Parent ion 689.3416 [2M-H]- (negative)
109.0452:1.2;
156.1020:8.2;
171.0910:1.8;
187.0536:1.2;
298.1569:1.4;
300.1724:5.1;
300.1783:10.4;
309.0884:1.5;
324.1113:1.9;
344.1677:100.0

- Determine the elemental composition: C20H24FNO3
- Which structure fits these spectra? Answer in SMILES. Cc1cc(F)ccc1-c1ccc(CN2CCCC(CCC(=O)O)C2)o1
- Compound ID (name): 3-(1-{[5-(4-fluoro-2-methylphenyl)furan-2-yl]methyl}piperidin-3-yl)propanoic acid
- MS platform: Bruker timsTOF Pro 2
- Which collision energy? 60 eV
- Collision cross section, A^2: 257.3
